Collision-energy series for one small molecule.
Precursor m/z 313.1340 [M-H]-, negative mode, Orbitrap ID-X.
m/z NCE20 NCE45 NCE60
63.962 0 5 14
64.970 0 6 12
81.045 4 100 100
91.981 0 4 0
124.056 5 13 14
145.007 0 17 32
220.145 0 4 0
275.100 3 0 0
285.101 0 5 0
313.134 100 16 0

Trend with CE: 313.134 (C13H21N4O3S-) dominant early, 81.045 (C4H5N2-) dominant late.
Predicted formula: C13H22N4O3S
Suggested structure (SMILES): Cn1cc(S(=O)(=O)NCC2(N3CCOCC3)CCC2)cn1
